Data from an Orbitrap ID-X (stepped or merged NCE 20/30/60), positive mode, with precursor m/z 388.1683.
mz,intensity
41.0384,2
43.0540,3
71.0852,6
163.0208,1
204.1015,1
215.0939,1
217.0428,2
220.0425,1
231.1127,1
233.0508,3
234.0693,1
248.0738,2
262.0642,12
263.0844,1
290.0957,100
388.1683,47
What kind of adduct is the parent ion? [M+H]+
Chemical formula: C20H25N3O3S
Resolved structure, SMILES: n1c(NC(=O)C(CC)CC)sc(C)c1-c1ccc2c(c1)N(CC)C(=O)CO2
